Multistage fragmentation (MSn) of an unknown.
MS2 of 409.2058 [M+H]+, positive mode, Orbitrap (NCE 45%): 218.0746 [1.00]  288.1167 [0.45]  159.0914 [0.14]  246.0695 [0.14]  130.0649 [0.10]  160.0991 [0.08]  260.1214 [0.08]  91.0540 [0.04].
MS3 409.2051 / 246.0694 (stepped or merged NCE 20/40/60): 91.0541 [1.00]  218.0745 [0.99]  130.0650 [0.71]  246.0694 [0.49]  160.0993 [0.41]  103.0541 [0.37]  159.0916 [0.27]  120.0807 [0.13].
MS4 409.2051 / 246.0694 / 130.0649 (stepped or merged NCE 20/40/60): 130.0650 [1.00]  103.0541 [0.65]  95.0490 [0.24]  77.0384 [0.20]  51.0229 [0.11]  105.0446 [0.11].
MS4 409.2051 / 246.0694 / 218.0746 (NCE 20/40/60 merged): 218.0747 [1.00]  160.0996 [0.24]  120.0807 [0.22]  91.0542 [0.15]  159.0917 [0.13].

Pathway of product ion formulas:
C23H29N4OS+, minus C11H17N gives C12H12N3OS+, minus C3H4N2OS gives C9H8N+
C23H29N4OS+, minus C11H17N gives C12H12N3OS+, minus CO gives C11H12N3S+
1. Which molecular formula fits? C23H28N4OS
2. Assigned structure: CCCn1c(CCc2ccccc2)nnc1SCC(=O)Nc1c(C)cccc1C
